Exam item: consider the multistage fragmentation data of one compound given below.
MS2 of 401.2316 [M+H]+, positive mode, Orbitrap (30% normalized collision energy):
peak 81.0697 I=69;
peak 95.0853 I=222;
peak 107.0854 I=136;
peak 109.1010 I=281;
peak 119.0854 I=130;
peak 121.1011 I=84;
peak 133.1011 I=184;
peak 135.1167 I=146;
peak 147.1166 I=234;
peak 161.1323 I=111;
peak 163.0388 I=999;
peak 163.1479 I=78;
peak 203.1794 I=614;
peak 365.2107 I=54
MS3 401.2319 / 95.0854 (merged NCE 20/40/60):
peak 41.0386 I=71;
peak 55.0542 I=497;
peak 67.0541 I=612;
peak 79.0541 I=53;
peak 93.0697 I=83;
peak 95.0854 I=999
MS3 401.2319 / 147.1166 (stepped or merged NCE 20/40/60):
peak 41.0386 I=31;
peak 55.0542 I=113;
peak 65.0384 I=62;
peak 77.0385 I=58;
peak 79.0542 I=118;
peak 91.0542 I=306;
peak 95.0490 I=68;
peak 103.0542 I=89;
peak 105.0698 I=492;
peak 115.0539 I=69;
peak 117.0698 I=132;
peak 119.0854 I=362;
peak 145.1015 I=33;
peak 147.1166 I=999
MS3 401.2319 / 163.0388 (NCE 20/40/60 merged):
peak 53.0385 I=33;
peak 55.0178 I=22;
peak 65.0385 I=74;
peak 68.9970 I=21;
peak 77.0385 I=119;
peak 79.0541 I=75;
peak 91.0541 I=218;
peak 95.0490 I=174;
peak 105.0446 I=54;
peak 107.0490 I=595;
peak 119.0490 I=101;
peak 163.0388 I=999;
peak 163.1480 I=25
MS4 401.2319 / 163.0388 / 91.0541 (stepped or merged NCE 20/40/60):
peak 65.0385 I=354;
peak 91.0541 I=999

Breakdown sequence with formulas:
C24H33O5+, minus C17H22O5 gives C7H11+
C24H33O5+, minus C13H18O5 gives C11H15+
C24H33O5+, minus C15H26O2 gives C9H7O3+, minus C2O3 gives C7H7+
1. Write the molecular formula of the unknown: C24H32O5
2. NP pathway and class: Shikimates and Phenylpropanoids / Coumarins / Simple coumarins
3. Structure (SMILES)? CC1(O)CCC2C(C)(C)C(O)CCC2(C)C1COc1ccc2ccc(=O)oc2c1
4. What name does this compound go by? 7-[(2,6-dihydroxy-2,5,5,8a-tetramethyl-3,4,4a,6,7,8-hexahydro-1H-naphthalen-1-yl)methoxy]chromen-2-one
